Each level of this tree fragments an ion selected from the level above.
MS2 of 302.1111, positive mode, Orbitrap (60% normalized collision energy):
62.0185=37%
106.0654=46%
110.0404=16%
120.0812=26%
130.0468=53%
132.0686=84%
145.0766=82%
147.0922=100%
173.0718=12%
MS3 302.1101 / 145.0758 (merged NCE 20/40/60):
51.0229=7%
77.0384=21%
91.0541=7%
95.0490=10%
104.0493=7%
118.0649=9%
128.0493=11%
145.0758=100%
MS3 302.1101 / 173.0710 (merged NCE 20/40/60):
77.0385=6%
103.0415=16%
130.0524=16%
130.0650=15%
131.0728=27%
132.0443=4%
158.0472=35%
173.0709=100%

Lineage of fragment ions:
C16H14F2N3O+, minus C7H5F2NO gives C9H9N2+
C16H14F2N3O+, minus C6H5F2N gives C10H9N2O+
ADDUCT	[M+H]+
FORMULA	C16H13F2N3O
SMILES	O=C(Nc1ccc(F)c(F)c1)Nc1cn(C)c2ccccc12
